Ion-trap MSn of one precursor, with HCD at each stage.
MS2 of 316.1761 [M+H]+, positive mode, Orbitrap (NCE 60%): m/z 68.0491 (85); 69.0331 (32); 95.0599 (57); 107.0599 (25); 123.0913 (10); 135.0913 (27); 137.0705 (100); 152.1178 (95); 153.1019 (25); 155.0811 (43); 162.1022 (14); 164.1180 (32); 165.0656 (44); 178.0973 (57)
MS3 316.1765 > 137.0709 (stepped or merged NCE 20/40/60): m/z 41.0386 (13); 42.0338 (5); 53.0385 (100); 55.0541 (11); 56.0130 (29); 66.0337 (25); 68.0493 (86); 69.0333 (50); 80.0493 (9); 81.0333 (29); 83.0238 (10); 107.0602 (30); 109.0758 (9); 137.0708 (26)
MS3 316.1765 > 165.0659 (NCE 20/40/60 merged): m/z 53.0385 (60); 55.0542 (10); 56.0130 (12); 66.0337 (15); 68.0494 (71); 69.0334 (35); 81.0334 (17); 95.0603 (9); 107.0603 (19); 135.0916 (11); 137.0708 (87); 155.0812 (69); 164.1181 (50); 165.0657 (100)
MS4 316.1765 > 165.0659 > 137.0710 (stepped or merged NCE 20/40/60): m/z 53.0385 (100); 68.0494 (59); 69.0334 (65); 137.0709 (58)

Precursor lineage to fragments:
C16H22N5O2+ -(C9H13N3O)-> C7H9N2O+
C16H22N5O2+ -(C8H13N3)-> C8H9N2O2+ -(CO)-> C7H9N2O+
formula	C16H21N5O2
smiles	Cc1cnn(CC2CN(C(=O)Cn3cnc(C)c(C)c3=O)C2)c1
